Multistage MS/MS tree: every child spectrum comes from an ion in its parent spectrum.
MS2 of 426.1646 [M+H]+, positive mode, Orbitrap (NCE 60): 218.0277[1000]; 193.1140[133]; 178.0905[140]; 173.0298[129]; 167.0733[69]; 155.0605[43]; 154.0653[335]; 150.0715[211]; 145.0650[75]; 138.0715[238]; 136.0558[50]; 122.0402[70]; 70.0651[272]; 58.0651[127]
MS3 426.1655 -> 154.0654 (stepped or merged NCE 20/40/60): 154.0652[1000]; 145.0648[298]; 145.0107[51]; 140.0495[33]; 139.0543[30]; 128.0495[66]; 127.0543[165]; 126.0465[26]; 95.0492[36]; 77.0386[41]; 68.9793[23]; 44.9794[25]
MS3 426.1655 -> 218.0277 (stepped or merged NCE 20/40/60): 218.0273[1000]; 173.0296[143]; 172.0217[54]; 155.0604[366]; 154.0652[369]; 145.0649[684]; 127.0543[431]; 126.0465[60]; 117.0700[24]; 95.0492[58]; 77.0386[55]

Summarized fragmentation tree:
C23H25FN3O2S+ -(C12H17FN2O2S)-> C11H8N+
C23H25FN3O2S+ -(C12H17FN2)-> C11H8NO2S+
Question: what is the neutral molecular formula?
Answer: C23H24FN3O2S
Question: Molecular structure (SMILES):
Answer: O=S1(=O)c2cccc3cccc(c23)N1CCCN1CCN(c2ccc(F)cc2)CC1
Question: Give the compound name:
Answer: Fananserin
